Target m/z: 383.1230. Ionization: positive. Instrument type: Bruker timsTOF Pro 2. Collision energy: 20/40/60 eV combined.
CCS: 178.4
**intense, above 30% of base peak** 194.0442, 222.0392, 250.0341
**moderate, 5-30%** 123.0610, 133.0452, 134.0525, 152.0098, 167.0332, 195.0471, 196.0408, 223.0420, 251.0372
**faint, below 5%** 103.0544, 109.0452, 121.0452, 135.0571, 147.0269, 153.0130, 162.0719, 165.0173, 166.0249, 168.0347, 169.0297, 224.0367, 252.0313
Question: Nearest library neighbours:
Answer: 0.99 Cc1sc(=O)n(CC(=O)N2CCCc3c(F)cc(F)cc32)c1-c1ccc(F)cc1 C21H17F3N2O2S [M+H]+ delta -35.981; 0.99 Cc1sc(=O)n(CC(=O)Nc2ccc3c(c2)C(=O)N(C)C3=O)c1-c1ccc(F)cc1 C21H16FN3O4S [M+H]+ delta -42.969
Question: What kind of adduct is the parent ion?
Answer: [M+H]+
Question: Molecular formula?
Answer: C21H19FN2O2S
Question: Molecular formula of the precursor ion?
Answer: C21H20FN2O2S+
Question: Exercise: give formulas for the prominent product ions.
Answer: 250.0341 C12H9FNO2S+; 222.0392 C11H9FNOS+; 194.0442 C10H9FNS+
Question: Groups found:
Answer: amide, benzene ring, thiazole, aryl fluoride
Question: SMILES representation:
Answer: Cc1sc(=O)n(CC(=O)N2CCCc3ccccc32)c1-c1ccc(F)cc1
